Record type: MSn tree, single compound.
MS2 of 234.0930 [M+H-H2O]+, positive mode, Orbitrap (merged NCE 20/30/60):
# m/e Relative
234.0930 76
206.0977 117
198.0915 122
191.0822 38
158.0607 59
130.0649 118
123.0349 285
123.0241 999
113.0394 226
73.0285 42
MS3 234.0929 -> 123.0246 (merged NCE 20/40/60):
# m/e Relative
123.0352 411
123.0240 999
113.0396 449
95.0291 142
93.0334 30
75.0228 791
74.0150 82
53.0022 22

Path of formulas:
C13H13FNO2+ -(C6H9NO)-> C7H4FO+
Question: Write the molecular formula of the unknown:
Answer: C13H14FNO3
Question: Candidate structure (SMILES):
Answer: C1CCC(C(=O)O)CN1C(=O)c1ccc(F)cc1
Question: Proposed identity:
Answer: 1-(4-fluorobenzoyl)piperidine-3-carboxylic Acid
